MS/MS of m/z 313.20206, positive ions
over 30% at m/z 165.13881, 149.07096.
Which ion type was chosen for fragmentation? [M+H]+. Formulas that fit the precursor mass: C14H29FO6 (-0.1 ppm), C18H24N4O (-0.7 ppm), C10H28N6O3S (+1.4 ppm), C15H25FN4O2 (-4.4 ppm); 11 CHNOPSFCl formulas within 5 ppm. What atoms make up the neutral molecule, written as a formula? C18H24N4O. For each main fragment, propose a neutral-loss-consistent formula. 165.13881 C10H17N2+; 149.07096 C8H9N2O+. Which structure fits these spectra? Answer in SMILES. Cc1cc(NC(=O)N(Cc2ccccn2)CC(C)C)cc(C)n1. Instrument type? Orbitrap ID-X. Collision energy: 20% (normalized).
